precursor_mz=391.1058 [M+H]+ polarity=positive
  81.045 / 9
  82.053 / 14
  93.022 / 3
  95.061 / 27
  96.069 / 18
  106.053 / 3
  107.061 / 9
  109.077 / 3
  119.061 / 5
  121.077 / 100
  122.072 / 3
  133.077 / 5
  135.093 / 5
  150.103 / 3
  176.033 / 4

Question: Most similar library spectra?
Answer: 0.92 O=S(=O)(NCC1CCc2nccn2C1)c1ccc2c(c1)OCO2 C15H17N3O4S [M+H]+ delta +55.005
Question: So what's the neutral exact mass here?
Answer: 390.0973
Question: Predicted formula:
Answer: C15H17F3N4O3S
Question: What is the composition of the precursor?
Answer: C15H18F3N4O3S+
Question: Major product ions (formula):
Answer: 176.033 C7H5F3NO+; 122.072 C6H8N3+; 96.069 C5H8N2+; 82.053 C4H6N2+; 81.045 C4H5N2+
Question: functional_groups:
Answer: sulfonamide, pyridine, imidazole, trifluoromethyl
Question: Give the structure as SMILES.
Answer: c1cc(S(=O)(=O)NCC2CCc3nccn3C2)cnc1OCC(F)(F)F
Question: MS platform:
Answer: Bruker timsTOF Pro 2
Question: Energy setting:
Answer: 60 eV
Question: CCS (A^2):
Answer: 189.5
